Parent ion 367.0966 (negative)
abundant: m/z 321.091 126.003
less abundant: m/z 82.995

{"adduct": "[M+HCOO]-", "candidate_formulas": "C15H18N2O4S (-1.0 ppm), C11H22F3O3PS (+1.4 ppm), C10H13F3N6O3 (-5.4 ppm), C11H11F5N6 (+5.8 ppm); 70 CHNOPSFCl formulas within 10 ppm", "formula": "C15H18N2O4S", "fragments": "321.091 C15H17N2O4S-, 126.003 C5H4NOS-, 82.995 C4H3S-", "smiles": "CCc1ccc(C(COC)NC(=O)c2cc(C(N)=O)cs2)o1", "name": "N2-[1-(5-ethylfuran-2-yl)-2-methoxyethyl]thiophene-2,4-dicarboxamide", "instrument": "Bruker timsTOF Pro 2", "collision_energy": "stepped 20/40/60 eV", "ccs": "188.1"}
